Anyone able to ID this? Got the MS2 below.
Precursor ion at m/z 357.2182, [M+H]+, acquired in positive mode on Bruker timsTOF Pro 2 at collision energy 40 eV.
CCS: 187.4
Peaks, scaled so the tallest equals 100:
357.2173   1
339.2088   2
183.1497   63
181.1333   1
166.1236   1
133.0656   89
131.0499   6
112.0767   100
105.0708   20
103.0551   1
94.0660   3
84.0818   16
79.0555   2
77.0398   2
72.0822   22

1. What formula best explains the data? C21H28N2O3
2. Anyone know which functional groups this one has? amide, benzene ring, piperidine, pyrrolidine
3. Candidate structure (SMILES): O=C(CC1CCOc2ccccc21)N1CCC(C(=O)N2CCCC2)CC1
